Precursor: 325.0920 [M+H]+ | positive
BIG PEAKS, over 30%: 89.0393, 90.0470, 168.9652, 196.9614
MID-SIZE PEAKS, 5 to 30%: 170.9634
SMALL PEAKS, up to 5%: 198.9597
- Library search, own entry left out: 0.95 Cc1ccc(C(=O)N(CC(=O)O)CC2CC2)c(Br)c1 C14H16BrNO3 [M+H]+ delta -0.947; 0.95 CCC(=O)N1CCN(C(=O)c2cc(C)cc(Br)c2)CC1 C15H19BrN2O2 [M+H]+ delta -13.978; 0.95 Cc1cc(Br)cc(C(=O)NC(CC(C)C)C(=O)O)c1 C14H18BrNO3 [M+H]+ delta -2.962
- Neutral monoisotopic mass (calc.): 324.0837
- Neutral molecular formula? C15H21BrN2O
- Structure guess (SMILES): C1C(C(C)C)NCCN1C(=O)c1ccc(C)cc1Br
- So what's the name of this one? (3S)-1-(2-bromo-4-methylbenzoyl)-3-(propan-2-yl)piperazine
- MS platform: Bruker timsTOF Pro 2
- Which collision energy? 60 eV
- CCS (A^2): 169.3
